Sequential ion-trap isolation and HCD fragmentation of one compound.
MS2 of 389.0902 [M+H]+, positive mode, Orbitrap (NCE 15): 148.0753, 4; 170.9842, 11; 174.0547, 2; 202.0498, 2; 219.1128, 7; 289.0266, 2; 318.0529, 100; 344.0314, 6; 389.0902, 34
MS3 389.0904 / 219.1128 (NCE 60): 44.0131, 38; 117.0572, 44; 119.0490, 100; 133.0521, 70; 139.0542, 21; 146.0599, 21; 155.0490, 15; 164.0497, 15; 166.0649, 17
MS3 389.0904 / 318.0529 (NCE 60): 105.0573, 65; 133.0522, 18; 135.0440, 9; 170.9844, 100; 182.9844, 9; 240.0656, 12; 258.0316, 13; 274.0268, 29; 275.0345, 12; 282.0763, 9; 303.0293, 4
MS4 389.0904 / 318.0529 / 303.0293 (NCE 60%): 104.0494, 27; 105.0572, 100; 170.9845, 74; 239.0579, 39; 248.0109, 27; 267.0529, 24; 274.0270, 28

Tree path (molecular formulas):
C19H18ClN2O5+, minus C7H3ClO3 gives C12H15N2O2+
C19H18ClN2O5+, minus C3H5NO gives C16H13ClNO4+, minus CH3 gives C15H10ClNO4+
1. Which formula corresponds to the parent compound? C19H17ClN2O5
2. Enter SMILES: CCNC(=O)c1noc(-c2cc(Cl)c(O)cc2O)c1-c1ccc(OC)cc1
